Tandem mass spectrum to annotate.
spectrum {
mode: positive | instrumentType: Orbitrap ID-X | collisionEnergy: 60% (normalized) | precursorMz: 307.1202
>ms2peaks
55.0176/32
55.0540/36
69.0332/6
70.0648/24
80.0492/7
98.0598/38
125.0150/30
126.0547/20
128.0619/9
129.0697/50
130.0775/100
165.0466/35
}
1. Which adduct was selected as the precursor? [M+H]+
2. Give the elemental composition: C16H19ClN2O2
3. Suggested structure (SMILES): O=C1CC(C(=O)N2CCCC2c2ccc(Cl)cc2)CCN1
